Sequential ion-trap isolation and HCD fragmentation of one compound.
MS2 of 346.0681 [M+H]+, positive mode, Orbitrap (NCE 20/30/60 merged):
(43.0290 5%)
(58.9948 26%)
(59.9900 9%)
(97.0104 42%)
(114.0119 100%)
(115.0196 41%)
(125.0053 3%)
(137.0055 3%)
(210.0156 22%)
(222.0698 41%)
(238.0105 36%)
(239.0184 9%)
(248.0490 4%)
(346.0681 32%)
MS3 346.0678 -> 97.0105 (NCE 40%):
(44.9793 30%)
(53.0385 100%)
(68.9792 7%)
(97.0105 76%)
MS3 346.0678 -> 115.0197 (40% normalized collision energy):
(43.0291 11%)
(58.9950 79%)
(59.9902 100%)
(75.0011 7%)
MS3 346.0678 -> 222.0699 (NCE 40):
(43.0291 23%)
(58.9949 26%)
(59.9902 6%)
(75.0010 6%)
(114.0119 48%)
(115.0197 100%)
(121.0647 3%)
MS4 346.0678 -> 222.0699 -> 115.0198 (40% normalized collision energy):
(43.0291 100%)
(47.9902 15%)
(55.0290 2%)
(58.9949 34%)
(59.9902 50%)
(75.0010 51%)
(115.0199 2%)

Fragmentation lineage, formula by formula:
C16H16N3O2S2+ -(C11H11N3O2S)-> C5H5S+
C16H16N3O2S2+ -(C13H11O2S)-> C3H5N3S+
C16H16N3O2S2+ -(C6H4OS)-> C10H12N3OS+ -(C7H7O)-> C3H5N3S+
Q: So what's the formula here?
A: C16H15N3O2S2
Q: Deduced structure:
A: Cc1ccc(OCc2nnc(NC(=O)Cc3cccs3)s2)cc1
